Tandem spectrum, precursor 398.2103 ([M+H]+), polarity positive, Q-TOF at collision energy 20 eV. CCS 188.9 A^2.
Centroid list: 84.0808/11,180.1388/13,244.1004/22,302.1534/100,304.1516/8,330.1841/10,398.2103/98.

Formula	C19H31N3O4S
Smiles	O=C(C1CC1)N1CCN(S(=O)(=O)C2CCCN(C(=O)C3CCCC3)C2)CC1
